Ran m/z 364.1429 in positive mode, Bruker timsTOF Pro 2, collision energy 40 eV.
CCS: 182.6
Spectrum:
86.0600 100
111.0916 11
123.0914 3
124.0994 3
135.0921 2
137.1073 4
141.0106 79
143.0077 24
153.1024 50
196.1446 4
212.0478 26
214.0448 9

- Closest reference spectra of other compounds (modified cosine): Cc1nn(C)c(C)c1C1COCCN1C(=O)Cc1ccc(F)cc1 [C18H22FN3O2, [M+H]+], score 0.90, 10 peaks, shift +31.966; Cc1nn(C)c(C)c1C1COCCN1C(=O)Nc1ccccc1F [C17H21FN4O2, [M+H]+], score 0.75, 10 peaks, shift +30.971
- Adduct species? [M+H]+
- Neutral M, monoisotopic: 363.1350
- Molecular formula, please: C18H22ClN3O3
- Which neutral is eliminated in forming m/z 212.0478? C8H12N2O
- SMILES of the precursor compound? Cc1nn(C)c(C)c1C1COCCN1C(=O)Cc1ccc(O)cc1Cl
